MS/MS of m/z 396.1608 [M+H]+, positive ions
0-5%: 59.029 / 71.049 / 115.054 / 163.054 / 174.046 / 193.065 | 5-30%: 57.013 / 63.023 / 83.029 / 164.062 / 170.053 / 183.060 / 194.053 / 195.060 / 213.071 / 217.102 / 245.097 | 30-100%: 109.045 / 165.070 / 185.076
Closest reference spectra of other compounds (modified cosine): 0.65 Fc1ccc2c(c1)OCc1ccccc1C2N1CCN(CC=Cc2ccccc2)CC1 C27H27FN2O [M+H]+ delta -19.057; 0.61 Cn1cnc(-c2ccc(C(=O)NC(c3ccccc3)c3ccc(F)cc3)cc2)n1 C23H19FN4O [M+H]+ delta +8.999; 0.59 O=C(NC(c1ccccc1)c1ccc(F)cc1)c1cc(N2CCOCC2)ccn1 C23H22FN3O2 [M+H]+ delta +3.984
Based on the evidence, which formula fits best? C23H22FNO4
Is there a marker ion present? 109.045 = fluorobenzyl
Calculate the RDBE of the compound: 13
Title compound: 4-[({2-[(2-fluorobenzyl)oxy]-3-methoxybenzyl}amino)methyl]benzoic acid
Structure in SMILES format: COc1cccc(CNCc2ccc(C(=O)O)cc2)c1OCc1ccccc1F
Instrument: Orbitrap ID-X, MSn scans merged into one pseudo-MS2
Which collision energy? NCE 20/30/40/60 merged
